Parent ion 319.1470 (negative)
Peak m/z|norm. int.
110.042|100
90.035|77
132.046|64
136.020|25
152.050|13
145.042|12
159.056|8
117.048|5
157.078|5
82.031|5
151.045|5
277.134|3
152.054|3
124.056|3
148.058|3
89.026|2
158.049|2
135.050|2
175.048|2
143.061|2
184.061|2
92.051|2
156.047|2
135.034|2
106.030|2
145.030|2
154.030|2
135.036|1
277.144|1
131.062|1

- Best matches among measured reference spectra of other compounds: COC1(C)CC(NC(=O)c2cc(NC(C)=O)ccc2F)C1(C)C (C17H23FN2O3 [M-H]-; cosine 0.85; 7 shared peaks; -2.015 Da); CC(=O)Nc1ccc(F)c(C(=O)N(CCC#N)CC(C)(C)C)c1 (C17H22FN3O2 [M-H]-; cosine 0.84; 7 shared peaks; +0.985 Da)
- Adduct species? [M-H]-
- Suggest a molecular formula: C17H21FN2O3
- Fragmentation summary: 132.046 C8H6NO-; 110.042 C6H5FN-; 90.035 C6H4N-
- What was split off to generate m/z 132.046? C9H14FNO2
- Predicted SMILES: CC(=O)Nc1ccc(F)c(C(=O)N2CCOC3CCCCC32)c1
- Instrument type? Bruker timsTOF Pro 2
- Which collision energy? 60 eV
- CCS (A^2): 176.5
